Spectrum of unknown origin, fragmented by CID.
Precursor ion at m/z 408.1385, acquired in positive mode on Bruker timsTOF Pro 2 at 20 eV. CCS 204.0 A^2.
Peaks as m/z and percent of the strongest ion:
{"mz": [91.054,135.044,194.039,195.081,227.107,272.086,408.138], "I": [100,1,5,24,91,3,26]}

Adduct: [M+H]+
Formula: C22H21N3O3S
Smiles: COc1cc(CNC(=O)Cc2cn3ccsc3n2)ccc1OCc1ccccc1
